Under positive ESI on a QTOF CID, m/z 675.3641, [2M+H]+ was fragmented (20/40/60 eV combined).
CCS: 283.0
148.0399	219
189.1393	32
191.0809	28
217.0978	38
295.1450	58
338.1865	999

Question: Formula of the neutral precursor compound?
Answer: C20H23N3O2
Question: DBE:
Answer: 11
Question: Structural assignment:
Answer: Cc1cccc(N2CCN(C(=O)c3ccc(C(N)=O)cc3)CC2)c1C
Question: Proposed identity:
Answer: 4-[4-(2,3-dimethylphenyl)piperazine-1-carbonyl]benzamide
